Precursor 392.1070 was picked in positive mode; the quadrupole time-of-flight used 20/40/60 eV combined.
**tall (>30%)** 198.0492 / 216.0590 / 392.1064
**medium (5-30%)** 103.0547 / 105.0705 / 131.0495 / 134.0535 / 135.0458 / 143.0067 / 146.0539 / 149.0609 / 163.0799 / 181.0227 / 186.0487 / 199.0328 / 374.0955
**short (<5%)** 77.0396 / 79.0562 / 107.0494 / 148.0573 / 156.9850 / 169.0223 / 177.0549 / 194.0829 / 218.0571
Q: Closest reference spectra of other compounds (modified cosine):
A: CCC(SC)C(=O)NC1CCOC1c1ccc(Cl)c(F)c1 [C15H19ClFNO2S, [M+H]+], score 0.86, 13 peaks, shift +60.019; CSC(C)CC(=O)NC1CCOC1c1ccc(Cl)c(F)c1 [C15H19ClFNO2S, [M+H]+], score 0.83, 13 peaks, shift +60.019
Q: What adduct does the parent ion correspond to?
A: [M+H]+
Q: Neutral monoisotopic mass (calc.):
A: 391.0987
Q: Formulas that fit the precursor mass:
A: C20H19ClFNO4 (+2.7 ppm), C16H18ClN7OS (+3.9 ppm), C23H15F2NO3 (-5.8 ppm), C12H25NO9S2 (+6.8 ppm), C18H19ClFN5S (-9.3 ppm); 154 CHNOPSFCl formulas within 10 ppm
Q: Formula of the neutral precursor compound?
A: C20H19ClFNO4
Q: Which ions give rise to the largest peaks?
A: 216.0590 C10H12ClFNO+, 198.0492 C10H10ClFN+, 143.0067 C7H5ClF+
Q: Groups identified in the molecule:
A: carboxylic acid, amide, benzene ring, aryl fluoride, aryl chloride
Q: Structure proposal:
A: O=C(CCc1ccc(C(=O)O)cc1)NC1CCOC1c1ccc(Cl)c(F)c1
